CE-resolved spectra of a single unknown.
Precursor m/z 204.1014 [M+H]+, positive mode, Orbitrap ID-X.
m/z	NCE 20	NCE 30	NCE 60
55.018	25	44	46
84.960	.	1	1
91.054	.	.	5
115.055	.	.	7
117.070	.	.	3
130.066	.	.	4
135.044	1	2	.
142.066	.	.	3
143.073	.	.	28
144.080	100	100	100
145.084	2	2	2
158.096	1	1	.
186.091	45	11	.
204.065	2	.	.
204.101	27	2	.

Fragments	186.091 C12H12NO+, 144.080 C10H10N+, 143.073 C10H9N+, 55.018 C3H3O+
Formula	C12H13NO2
Smiles	Cc1cccc2[nH]cc(CCC(=O)O)c12
